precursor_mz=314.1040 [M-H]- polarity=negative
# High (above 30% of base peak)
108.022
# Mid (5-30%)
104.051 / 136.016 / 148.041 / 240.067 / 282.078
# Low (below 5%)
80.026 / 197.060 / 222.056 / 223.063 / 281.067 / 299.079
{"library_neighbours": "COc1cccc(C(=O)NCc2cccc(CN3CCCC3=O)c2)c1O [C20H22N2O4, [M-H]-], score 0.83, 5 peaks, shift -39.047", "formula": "C17H17NO5", "neutral_losses": "CH3 (a methyl radical) to 299.079, CH4O (methanol) to 282.078", "rdbe": "10", "smiles": "COC(=O)c1ccc(CNC(=O)c2cccc(OC)c2O)cc1", "instrument": "Bruker timsTOF Pro 2", "collision_energy": "40 eV", "ccs": "181.4"}
